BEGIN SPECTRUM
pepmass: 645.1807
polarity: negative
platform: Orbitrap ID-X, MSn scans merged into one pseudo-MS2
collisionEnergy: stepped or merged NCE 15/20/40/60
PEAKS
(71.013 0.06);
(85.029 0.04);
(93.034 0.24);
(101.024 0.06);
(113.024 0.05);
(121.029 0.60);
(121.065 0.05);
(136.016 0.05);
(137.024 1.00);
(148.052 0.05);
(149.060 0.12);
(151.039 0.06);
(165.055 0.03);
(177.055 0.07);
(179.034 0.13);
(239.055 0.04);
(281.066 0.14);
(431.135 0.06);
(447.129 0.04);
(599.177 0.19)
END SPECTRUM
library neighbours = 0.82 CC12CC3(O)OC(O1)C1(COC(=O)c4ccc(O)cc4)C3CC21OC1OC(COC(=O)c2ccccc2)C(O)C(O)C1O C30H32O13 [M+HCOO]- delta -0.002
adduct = [M+HCOO]-
formula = C30H32O13
class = Lipids and lipid-like molecules > Prenol lipids
np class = Terpenoids / Monoterpenoids
smiles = CC12CC3(O)OC(O1)C1(COC(=O)c4ccccc4)C3CC21OC1OC(COC(=O)c2ccc(O)cc2)C(O)C(O)C1O
name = mudanpioside C
reported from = Paeonia suffruticosa, Paeonia lactiflora
